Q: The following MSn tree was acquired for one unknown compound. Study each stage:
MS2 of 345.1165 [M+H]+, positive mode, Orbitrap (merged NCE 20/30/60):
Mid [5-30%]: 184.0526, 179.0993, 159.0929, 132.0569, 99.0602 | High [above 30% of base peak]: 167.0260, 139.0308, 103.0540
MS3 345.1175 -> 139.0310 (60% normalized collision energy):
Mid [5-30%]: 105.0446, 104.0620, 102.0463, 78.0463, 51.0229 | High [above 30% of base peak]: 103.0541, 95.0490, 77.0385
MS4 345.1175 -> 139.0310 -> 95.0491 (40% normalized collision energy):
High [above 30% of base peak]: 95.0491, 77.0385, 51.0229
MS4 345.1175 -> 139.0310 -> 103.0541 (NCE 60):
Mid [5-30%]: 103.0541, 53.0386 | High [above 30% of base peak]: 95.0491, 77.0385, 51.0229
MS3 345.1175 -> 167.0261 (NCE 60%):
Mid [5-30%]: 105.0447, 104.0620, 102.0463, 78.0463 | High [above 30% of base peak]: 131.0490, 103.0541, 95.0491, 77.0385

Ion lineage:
C16H20ClF2N2O2+ -(C8H12F2N2O2)-> C8H8Cl+ -(ClH)-> C8H7+
C16H20ClF2N2O2+ -(C7H12F2N2O)-> C9H8ClO+
So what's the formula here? C16H19ClF2N2O2. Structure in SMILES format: O=C(NC1CCC(F)(F)CC1)NC1CCOc2c(Cl)cccc21.
